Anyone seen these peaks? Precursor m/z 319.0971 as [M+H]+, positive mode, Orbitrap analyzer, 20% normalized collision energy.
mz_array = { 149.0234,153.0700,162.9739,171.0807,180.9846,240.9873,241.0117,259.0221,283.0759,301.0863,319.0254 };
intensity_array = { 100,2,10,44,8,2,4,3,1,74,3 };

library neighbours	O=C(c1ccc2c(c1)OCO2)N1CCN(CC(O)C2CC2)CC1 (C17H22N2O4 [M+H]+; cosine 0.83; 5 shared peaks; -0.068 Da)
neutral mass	318.0892
formula	C20H14O4
precursor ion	C20H15O4+
neutral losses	H2O (water) to 301.0863
smiles	O=C(O)c1ccccc1C(=O)c1ccc(O)c(-c2ccccc2)c1
name	Fendizoic acid
